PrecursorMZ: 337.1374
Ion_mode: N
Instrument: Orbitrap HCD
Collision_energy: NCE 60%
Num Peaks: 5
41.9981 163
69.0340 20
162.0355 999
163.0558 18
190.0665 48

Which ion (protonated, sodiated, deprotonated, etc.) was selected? [M-H]-. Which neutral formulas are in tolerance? C12H23F5N2OS (-1.3 ppm), C17H20F2N2O3 (+1.4 ppm), C21H23O2P (+3.3 ppm), C13H24F5O2P (+3.8 ppm); 26 CHNOPSFCl formulas within 5 ppm. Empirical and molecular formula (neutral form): C17H20F2N2O3. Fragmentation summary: 162.0355 C9H5FNO-; 41.9981 CNO-. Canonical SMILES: NC(=O)C1(O)CCN(C(=O)C2(c3ccc(F)cc3F)CCC2)CC1.
